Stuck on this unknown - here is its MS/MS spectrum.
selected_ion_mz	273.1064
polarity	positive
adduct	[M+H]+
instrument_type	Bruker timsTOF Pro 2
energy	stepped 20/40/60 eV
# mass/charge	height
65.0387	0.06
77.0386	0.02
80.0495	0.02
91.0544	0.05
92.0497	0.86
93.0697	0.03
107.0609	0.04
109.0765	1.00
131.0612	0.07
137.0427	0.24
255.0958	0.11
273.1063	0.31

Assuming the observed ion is [M+H]+, M is 273.1064 - 1.0073 = 272.0991 Da.
Taking C15H16N2OS from the 29 candidates at 10 ppm (+2.9 ppm error, RDBE 9).
Which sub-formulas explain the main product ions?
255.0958 C15H15N2S+, loss of water (H2O)
137.0427 C8H9S+, loss of C7H8N2O
131.0612 C8H7N2+, loss of C7H10OS
109.0765 C6H9N2+, loss of C9H8OS
92.0497 C6H6N+, loss of C9H11NOS
Possible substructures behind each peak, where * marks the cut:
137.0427 *CSc1ccc(C)cc1
109.0765 *NCc1ccccn1
92.0497 *Cc1ccccn1
Answer: C15H16N2OS, c1cccc(CNC(=O)CSc2ccc(C)cc2)n1
